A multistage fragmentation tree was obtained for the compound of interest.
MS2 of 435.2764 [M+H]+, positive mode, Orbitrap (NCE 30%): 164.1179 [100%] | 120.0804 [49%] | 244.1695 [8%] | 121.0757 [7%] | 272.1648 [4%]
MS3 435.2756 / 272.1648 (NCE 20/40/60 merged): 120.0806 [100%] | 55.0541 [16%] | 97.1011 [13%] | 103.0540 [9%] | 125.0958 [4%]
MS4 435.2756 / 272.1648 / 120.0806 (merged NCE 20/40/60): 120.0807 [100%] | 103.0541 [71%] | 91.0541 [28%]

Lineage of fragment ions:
C26H35N4O2+, minus C9H13N3 gives C17H22NO2+, minus C9H12O2 gives C8H10N+
{"formula": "C26H34N4O2", "smiles": "O=C(CC1CCCCC1)NC(Cc1ccccc1)C(=O)N1CCN(c2ccccn2)CC1", "name": "2-CYCLOHEXYL-N-{1-OXO-3-PHENYL-1-[4-(PYRIDIN-2-YL)PIPERAZIN-1-YL]PROPAN-2-YL}ACETAMIDE"}
